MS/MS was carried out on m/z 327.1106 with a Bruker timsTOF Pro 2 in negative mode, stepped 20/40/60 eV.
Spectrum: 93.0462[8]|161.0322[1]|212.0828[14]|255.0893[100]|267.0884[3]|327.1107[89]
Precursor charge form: [M-H]-. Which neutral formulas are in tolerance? C9H22ClN6O3P (-0.2 ppm), C16H16N4O4 (+2.2 ppm), C15H19F2N2O2P (+8.1 ppm); 57 CHNOPSFCl formulas within 10 ppm. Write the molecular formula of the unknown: C16H16N4O4. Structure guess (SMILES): Cc1nccc(C(=O)Nc2ccc(C(=O)NCCC(=O)O)cc2)n1.
